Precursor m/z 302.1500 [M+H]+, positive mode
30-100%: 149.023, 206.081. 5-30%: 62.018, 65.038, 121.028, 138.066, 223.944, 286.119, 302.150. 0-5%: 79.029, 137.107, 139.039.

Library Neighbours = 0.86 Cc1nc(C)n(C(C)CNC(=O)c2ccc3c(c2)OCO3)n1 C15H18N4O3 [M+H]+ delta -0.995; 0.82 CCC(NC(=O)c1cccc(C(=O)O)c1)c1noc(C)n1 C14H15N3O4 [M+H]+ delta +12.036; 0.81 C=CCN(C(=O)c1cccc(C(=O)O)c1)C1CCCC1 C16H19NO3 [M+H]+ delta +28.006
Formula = C16H19N3O3
Precursor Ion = C16H20N3O3+
Fragments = 286.119 C15H16N3O3+; 206.081 C11H12NO3+; 149.023 C8H5O3+; 121.028 C7H5O2+; 65.038 C5H5+
Smiles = O1COc2cc(C(=O)NC(C)Cn3nc(C)cc3C)ccc21
Instrument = Orbitrap ID-X, MSn scans merged into one pseudo-MS2
Collision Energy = stepped or merged NCE 20/30/40/45/60
